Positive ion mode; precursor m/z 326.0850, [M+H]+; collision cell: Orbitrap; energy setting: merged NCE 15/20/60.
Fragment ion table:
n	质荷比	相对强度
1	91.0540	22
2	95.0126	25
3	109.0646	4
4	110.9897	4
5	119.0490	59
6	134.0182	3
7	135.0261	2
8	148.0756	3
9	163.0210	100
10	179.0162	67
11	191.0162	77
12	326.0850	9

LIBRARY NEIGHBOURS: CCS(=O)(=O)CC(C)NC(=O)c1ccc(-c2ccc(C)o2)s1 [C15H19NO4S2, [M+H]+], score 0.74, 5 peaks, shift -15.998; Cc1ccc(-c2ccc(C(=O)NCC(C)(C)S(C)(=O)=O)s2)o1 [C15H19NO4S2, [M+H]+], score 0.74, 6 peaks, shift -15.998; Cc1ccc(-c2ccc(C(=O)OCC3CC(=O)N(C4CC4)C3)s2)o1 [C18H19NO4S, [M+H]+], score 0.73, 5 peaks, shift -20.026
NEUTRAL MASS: 325.0773
FORMULA: C18H15NO3S
FRAGMENTS: 191.0162 C10H7O2S+; 179.0162 C9H7O2S+; 163.0210 C9H7OS+; 134.0182 C8H6S+; 119.0490 C8H7O+; 110.9897 C5H3OS+; 95.0126 C5H3O2+; 91.0540 C7H7+
SMILES: Cc1ccccc1C(=O)NCc1ccc(C(=O)c2ccco2)s1
